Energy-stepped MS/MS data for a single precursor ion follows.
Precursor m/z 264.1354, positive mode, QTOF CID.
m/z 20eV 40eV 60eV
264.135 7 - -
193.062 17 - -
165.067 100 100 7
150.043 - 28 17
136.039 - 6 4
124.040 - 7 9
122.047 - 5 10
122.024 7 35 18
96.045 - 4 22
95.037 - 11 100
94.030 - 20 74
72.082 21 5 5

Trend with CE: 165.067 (C8H9N2O2+) dominant early, 95.037 (C5H5NO+) dominant late.
Q: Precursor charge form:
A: [M+H]+
Q: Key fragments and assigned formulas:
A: 193.062 C9H9N2O3+; 165.067 C8H9N2O2+; 150.043 C7H6N2O2+; 122.047 C6H6N2O+; 122.024 C6H4NO2+; 96.045 C5H6NO+; 95.037 C5H5NO+; 94.030 C5H4NO+
Q: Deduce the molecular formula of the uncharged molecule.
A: C13H17N3O3
Q: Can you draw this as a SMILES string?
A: CC(NC(=O)c1cncc(O)c1)C(=O)N1CCCC1
Q: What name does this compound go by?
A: 5-hydroxy-N-[(2S)-1-oxo-1-(pyrrolidin-1-yl)propan-2-yl]pyridine-3-carboxamide
